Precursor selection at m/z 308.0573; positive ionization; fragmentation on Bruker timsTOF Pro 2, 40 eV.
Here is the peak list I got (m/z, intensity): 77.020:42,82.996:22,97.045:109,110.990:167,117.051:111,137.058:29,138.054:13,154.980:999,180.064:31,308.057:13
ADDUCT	[M+H]+
FORMULA	C12H12F3NO3S
SMILES	c1cc(C(=O)N2CCCC(C(F)(F)F)C2)sc1C(=O)O
